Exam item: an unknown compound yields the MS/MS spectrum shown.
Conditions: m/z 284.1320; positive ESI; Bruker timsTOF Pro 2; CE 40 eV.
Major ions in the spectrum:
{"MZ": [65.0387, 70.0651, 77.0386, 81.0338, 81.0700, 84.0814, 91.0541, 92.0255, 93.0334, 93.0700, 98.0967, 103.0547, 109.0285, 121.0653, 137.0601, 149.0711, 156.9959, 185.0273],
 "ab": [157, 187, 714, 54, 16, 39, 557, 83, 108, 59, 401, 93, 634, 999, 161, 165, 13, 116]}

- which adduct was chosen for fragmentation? [M+H]+
- Uncharged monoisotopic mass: 283.1242
- Determine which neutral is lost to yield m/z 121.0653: C6H13NO2S
- Key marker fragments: 77.0386 = phenyl
- Molecular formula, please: C14H21NO3S
- What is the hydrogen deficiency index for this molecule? 5
- What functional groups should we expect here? sulfonamide; benzene ring
- Write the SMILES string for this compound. CCOc1ccc(S(=O)(=O)N2CCCCCC2)cc1
